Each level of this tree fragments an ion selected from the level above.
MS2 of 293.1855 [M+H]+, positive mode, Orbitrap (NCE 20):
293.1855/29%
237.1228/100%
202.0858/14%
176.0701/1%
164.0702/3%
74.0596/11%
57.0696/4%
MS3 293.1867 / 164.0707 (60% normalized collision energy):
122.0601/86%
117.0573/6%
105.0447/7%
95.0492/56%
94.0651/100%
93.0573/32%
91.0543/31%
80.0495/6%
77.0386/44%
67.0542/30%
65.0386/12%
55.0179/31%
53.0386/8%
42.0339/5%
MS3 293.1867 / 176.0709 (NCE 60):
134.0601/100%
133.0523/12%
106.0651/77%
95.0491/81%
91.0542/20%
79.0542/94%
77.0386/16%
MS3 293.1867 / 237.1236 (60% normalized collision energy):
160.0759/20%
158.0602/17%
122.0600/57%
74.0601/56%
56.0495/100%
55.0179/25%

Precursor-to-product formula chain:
C16H25N2O3+, minus C7H15NO gives C9H10NO2+
C16H25N2O3+, minus C6H15NO gives C10H10NO2+
C16H25N2O3+, minus C4H8 gives C12H17N2O3+
{"formula": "C16H24N2O3", "class": "Hydroquinolines", "smiles": "CC(C)(C)NCC(O)COc1cccc2c1CCC(=O)N2", "name": "Carteolol"}
